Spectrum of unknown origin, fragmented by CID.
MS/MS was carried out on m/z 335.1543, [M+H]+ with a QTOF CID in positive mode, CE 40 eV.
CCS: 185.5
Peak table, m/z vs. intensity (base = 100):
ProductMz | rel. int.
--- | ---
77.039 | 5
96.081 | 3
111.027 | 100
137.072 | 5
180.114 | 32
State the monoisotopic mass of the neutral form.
334.1463
Neutral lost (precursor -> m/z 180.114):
C7H9NOS
What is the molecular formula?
C16H22N4O2S
Note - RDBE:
8
Putative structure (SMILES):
Cc1noc(C2CCN(CC(=O)NC(C)c3cccs3)CC2)n1
